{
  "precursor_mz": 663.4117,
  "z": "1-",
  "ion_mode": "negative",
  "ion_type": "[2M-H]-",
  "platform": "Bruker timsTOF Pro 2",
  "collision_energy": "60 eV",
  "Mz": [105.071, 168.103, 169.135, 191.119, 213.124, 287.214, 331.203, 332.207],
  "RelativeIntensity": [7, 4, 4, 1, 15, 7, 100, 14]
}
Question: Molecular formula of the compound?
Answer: C19H28N2O3
Question: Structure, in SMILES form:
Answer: Cc1ccccc1CCNC(=O)CN1CCCC(CC(=O)O)CC1
